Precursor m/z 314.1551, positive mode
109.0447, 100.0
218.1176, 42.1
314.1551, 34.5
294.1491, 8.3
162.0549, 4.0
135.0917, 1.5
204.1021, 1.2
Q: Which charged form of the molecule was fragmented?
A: [M+H]+
Q: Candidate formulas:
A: C19H20FNO2 (+0.1 ppm), C11H24FN3O4S (+2.1 ppm), C12H20FN7S (-2.1 ppm), C22H19NO (+3.7 ppm), C11H27N3O3S2 (-5.0 ppm); 17 CHNOPSFCl formulas within 5 ppm
Q: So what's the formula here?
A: C19H20FNO2
Q: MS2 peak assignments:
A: 294.1491 C19H20NO2+, 218.1176 C13H16NO2+, 162.0549 C9H8NO2+, 109.0447 C7H6F+
Q: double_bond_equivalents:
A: 10
Q: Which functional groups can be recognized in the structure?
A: lactam, benzene ring, aryl fluoride
Q: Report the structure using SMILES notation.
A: CCCOc1cccc2c1CCN(Cc1ccc(F)cc1)C2=O
Q: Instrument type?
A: Orbitrap ID-X
Q: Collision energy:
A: 30% (normalized)
